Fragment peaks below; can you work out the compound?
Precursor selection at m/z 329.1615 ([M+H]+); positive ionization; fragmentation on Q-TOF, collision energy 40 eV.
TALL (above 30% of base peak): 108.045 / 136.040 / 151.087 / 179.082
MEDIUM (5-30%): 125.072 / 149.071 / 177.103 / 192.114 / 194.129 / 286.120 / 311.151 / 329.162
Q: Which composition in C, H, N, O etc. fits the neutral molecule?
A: C17H20N4O3
Q: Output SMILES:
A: n1c(C)cc(C(=O)N2CCN(c3cc(OC)ccn3)CC2)cc1O
Q: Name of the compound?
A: 4-[4-(4-methoxypyridin-2-yl)piperazine-1-carbonyl]-6-methylpyridin-2-ol
